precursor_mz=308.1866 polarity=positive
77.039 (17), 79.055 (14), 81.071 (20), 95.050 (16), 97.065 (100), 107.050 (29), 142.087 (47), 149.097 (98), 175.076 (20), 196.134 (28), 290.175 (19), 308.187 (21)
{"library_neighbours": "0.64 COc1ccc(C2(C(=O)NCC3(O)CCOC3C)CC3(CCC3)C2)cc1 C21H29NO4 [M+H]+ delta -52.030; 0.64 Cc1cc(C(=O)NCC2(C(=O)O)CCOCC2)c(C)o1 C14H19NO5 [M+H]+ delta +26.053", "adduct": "[M+H]+", "neutral_mass": "307.1784", "formula": "C17H25NO4", "fragments": "290.175 C17H24NO3+; 196.134 C11H18NO2+; 175.076 C11H11O2+; 149.097 C10H13O+; 142.087 C7H12NO2+; 107.050 C7H7O+; 97.065 C6H9O+; 81.071 C6H9+", "groups": "amide; alcohol; benzene ring", "smiles": "CC(C)(O)C(Oc1ccccc1)C(=O)NCC1CCCOC1", "instrument": "Bruker timsTOF Pro 2", "collision_energy": "20/40/60 eV combined", "ccs": "169.9"}
